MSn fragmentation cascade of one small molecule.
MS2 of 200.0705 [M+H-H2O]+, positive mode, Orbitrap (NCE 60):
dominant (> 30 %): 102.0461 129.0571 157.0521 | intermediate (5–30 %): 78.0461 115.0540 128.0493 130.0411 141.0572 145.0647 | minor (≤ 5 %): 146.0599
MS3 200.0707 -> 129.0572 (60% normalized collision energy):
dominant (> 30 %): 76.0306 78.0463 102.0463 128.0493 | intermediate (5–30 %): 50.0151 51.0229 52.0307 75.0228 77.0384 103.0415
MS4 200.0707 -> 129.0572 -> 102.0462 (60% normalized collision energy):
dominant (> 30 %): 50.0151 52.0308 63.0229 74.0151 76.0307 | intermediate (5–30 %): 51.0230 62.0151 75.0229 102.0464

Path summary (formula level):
C12H10NO2+ -(C3H3O2)-> C9H7N+ -(CHN)-> C8H6+
Chemical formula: C12H11NO3. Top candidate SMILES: c1[nH]cc(C(=O)O)c1-c1cccc(OC)c1.
